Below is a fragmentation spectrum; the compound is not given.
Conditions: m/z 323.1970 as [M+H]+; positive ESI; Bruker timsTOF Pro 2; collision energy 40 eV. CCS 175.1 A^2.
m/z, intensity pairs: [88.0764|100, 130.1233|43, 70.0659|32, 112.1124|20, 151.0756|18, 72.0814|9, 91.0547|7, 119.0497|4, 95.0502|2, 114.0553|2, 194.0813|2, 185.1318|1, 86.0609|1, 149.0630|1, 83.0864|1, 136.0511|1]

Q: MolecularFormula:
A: C17H26N2O4
Q: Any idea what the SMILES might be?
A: COc1cc(CCNC(=O)N2CCC(C)OC(C)C2)ccc1O
